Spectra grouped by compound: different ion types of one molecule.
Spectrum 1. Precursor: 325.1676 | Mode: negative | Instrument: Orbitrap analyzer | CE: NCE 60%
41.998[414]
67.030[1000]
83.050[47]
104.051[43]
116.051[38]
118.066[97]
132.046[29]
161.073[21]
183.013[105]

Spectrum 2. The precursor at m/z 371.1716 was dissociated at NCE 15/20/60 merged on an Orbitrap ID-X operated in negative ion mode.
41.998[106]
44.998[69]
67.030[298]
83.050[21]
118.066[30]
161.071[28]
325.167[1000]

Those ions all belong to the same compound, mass 326.1749 from 325.1676 as [M-H]-; 326.1734 from 371.1716 as [M+HCOO]-.
Question: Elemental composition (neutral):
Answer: C18H22N4O2
Question: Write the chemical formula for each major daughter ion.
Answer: from the [M-H]- precursor, 118.066 C8H8N-; 104.051 C7H6N-; 83.050 C5H7O-; 67.030 C3H3N2-; 41.998 CNO-
Question: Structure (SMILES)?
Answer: O=C(NC1CC(Cn2cccn2)CC1O)c1ccnc2c1CCC2
